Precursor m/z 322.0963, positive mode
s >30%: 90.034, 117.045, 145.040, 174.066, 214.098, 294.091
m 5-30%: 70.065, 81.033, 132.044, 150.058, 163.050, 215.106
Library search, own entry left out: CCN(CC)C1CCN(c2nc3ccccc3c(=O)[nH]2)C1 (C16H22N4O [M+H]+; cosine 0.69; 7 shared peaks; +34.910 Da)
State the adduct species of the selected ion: [M+H]+
Which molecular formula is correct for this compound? C13H15N5O3S
What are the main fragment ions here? 150.058 C5H12NO2S+; 132.044 C8H6NO+; 90.034 C6H4N+; 81.033 C5H5O+; 70.065 C4H8N+
Hallmark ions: 70.065 = pyrrolinium (proline/pyrrolidine immonium)
Enter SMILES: CS(=O)(=O)C1CCN(C(=O)c2ccccc2-n2cnnn2)C1
MS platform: Orbitrap ID-X
Collision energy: stepped or merged NCE 15/20/60
